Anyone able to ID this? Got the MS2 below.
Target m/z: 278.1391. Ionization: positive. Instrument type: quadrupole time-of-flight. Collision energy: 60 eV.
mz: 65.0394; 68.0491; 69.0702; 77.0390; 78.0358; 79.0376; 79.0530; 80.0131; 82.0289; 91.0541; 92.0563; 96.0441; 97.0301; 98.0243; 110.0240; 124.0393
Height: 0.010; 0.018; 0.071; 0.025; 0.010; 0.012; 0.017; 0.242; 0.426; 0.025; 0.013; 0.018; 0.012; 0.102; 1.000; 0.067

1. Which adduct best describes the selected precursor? [M+H]+
2. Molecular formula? C15H19NO4
3. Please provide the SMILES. CC(C)CC(C(=O)O)N1C(=O)C2C3C=CC(C3)C2C1=O
